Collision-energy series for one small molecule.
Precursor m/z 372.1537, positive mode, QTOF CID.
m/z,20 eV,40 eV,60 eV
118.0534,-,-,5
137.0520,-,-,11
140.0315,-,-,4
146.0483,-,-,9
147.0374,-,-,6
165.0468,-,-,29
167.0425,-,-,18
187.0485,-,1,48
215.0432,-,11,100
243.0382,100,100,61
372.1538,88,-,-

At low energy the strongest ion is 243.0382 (C10H6F3N2O2+), but at high energy 215.0432 (C9H6F3N2O+) outgrows it.
1. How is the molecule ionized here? [M+H]+
2. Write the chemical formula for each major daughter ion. 243.0382 C10H6F3N2O2+, 215.0432 C9H6F3N2O+, 187.0485 C8H6F3N2+
3. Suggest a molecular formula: C17H20F3N3O3
4. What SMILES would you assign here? CCN(CC1CCOC1)C(=O)c1ccc2c(c1)[nH]c(=O)n2CC(F)(F)F
